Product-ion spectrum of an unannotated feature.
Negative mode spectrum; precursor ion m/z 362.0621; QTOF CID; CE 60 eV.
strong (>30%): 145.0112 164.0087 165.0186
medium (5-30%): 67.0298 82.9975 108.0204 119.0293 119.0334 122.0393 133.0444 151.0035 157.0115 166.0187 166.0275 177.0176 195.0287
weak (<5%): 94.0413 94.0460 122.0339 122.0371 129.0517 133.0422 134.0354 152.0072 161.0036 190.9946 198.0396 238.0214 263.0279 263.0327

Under [M-H]-, neutral M equals 362.0621 + 1.0073 = 363.0694 Da.
A 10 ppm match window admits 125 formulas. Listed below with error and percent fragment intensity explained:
C16H14FN3O4S +1.3 ppm, 100%
C9H11F6N7S -1.9 ppm, 100%
C10H18N7O2PS2 -2.0 ppm, 100%
C17H10FN7S -2.4 ppm, 99%
NOTE: C16H14FN3O4S and C9H11F6N7S tie on coverage -> reporting C16H14FN3O4S (+1.3 ppm, RDBE 11)
Product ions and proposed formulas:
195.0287 C10H8FOS-, loss of C6H5N3O3
177.0176 C10H6FS-, loss of C6H7N3O4
165.0186 C9H6FS-, loss of C7H7N3O4
157.0115 C10H5S-, loss of C6H8FN3O4
145.0112 C9H5S-, loss of C7H8FN3O4
108.0204 C4H2N3O-, loss of C12H11FO3S
67.0298 C3H3N2-, loss of C13H10FNO4S
Our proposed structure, COCc1c(C(=O)Nc2ccn(CC(=O)O)n2)sc2cccc(F)c12, matches the formula C16H14FN3O4S.
